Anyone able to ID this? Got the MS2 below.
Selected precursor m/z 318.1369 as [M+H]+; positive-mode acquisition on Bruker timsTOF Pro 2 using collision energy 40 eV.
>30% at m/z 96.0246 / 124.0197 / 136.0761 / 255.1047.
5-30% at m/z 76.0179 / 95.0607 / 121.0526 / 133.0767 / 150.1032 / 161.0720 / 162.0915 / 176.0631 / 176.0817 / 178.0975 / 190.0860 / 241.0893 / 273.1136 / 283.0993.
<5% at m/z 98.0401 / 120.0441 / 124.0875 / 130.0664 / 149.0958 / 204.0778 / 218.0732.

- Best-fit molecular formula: C15H16FN5O2
- Proposed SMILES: Cn1nccc1C1NC(=O)CCC1NC(=O)c1ccc(F)cn1
- Annotated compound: 5-fluoro-N-[(2R,3R)-2-(1-methyl-1H-pyrazol-5-yl)-6-oxopiperidin-3-yl]pyridine-2-carboxamide
